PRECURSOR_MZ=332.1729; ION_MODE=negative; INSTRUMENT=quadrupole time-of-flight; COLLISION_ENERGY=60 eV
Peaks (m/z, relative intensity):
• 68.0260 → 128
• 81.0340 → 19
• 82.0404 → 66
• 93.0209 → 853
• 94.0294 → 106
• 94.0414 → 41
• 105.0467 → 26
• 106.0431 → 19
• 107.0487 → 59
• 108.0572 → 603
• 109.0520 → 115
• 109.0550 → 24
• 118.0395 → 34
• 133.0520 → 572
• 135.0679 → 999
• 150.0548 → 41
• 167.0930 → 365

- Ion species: [M-H]-
- Composition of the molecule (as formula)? C16H23N5O3
- Which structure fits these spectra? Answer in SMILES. c1(C2CC(OC)CN2C(=O)Cc2c(CC)noc2CC)ncn[nH]1
